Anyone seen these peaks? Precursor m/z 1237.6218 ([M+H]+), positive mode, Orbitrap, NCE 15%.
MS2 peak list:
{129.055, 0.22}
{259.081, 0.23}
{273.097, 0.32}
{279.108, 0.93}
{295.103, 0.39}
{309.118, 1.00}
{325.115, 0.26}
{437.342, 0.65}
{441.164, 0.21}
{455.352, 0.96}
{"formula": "C59H96O27", "np_class": "Terpenoids / Triterpenoids", "name": "leiyemudanoside B", "smiles": "CC1OC(OC2C(CO)OC(OCC3OC(OC(=O)C45CCC(C)(C)CC4C4=CCC6C7(C)CCC(OC8OCC(O)C(OC9OC(CO)C(O)C(O)C9O)C8O)C(C)(CO)C7CCC6(C)C4(C)CC5)C(O)C(O)C3O)C(O)C2O)C(O)C(O)C1O", "main_family": "Lardizabalaceae"}
